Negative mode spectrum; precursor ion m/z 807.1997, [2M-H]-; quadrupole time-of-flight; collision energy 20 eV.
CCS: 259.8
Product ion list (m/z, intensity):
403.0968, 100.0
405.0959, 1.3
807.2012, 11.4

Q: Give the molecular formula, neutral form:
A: C19H20N2O6S
Q: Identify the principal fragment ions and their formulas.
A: 403.0968 C19H19N2O6S-
